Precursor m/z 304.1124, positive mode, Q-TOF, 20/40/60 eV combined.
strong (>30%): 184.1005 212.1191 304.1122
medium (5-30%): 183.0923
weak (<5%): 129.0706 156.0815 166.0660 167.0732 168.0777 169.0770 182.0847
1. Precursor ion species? [M+H]+
2. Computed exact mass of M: 303.1041
3. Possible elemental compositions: C11H20ClF2NO4 (+0.8 ppm), C13H11F2N7 (+2.4 ppm), C15H17N3O2S (+3.2 ppm); 45 CHNOPSFCl formulas within 10 ppm
4. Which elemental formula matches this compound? C15H17N3O2S
5. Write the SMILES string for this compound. n1cc(N)cc(-c2cccc(CN3CCCS3(=O)=O)c2)c1
